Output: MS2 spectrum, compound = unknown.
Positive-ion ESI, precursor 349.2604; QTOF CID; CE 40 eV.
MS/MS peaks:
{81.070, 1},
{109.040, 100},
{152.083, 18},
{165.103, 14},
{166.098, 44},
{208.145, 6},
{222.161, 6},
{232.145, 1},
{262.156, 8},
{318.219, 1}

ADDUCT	[M+H]+
PRECURSOR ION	C19H33N4O2+
FORMULA	C19H32N4O2
GROUPS	amide; tertiary amine; pyrazole
SMILES	Cc1c(C(=O)N2CCN(C)C3(CCOCC3)CC2)cnn1C(C)(C)C
